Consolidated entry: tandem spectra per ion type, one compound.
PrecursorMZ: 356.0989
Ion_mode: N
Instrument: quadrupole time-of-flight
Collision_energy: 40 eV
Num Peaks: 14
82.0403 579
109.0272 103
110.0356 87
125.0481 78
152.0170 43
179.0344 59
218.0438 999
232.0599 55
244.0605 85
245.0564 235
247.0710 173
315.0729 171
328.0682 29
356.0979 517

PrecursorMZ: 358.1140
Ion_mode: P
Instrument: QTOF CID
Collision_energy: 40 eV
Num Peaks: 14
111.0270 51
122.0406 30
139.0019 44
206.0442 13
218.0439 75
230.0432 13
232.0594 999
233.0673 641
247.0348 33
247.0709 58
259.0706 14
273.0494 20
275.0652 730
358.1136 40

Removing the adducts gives 357.1062 from 356.0989 as [M-H]-, 357.1067 from 358.1140 as [M+H]+.
{"formula": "C17H16FN5OS", "fragments": "from the [M-H]- precursor, 315.0729 C15H12FN4OS-; 247.0710 C13H12FN2S-; 245.0564 C13H10FN2S-; 218.0438 C12H9FNS-; 82.0403 C3H4N3-", "smiles": "Cc1n[nH]nc1C(=O)NC1CCCc2nc(-c3ccc(F)cc3)sc21"}
